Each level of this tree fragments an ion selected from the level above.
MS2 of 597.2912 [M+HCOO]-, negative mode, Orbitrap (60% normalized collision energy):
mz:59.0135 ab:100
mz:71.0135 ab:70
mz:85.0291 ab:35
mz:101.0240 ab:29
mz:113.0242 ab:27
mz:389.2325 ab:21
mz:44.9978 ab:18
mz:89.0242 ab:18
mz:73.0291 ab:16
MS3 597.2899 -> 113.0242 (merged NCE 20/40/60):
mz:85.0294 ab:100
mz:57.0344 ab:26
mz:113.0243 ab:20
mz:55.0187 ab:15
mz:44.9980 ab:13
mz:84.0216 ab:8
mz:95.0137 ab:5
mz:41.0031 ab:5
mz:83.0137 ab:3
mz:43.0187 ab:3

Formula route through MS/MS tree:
C30H45O12- -(C25H40O9)-> C5H5O3-
Question: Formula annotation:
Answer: C29H44O10
Question: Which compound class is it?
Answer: Steroids and steroid derivatives / Steroid lactones
Question: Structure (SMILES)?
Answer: CC12CCC(OC3OC(CO)C(O)C(O)C3O)CC1(O)CCC1C2CCC2(C)C(C3=CC(=O)OC3)CCC12O
